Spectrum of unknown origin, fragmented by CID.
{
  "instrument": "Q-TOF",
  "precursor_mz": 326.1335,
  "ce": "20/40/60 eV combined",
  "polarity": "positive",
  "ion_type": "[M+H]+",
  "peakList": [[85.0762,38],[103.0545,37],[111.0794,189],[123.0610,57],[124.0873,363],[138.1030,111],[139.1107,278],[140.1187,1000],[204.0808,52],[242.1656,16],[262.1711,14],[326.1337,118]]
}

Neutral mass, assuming [M+H]+: 326.1335 - 1.0073 = 325.1262 Da.
46 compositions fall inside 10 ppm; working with C15H20FN3O2S (+0.6 ppm; RDBE 7).
Sub-formulas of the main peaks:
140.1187 C7H14N3+, loss of C8H7FO2S
138.1030 C7H12N3+, loss of C8H9FO2S
124.0873 C6H10N3+, loss of C9H11FO2S
123.0610 C8H8F+, loss of C7H13N3O2S
103.0545 C8H7+, loss of C7H14FN3O2S
Cleavage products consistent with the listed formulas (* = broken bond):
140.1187 *Cc1nnc(C(C)C)n1C
138.1030 *Cc1nnc(C(C)C)n1C
124.0873 *c1nnc(C(C)C)n1C
123.0610 *C(C)c1ccc(F)cc1
The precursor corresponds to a C15H20FN3O2S species with structure CC(C)c1nnc(CS(=O)(=O)C(C)c2ccc(F)cc2)n1C.
